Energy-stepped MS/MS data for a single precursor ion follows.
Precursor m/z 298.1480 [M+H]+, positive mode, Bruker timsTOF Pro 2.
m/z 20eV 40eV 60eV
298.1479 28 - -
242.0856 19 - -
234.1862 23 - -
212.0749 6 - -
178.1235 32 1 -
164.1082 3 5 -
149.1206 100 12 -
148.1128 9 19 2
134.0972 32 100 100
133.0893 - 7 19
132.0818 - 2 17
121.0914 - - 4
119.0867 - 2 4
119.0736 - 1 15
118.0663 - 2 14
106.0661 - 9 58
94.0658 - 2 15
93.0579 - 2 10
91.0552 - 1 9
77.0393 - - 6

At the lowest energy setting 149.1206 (C10H15N+) is the base peak; at the highest, 134.0972 (C9H12N+) is.
Empirical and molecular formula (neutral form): C15H23NO3S. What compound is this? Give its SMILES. CC(C)(C)c1ccc(NS(=O)(=O)CC2CCCO2)cc1.
